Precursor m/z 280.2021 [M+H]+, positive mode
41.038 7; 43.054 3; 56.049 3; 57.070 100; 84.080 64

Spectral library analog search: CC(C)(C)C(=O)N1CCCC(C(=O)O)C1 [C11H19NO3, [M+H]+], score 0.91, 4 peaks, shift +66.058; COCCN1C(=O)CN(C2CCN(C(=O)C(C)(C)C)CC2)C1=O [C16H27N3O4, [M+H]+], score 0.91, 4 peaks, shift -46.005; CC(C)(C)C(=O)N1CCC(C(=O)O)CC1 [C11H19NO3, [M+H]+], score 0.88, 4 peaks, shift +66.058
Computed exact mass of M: 279.1947
Molecular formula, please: C15H25N3O2
Assign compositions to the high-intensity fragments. 84.080 C5H10N+, 57.070 C4H9+, 56.049 C3H6N+, 43.054 C3H7+, 41.038 C3H5+
Characteristic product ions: 84.080 = tetrahydropyridinium (piperidine type), 57.070 = butyl cation
Top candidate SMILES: CCCC(C(=O)N1CCCCC1c1ncon1)C(C)C
Instrument: Orbitrap ID-X
Which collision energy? NCE 60
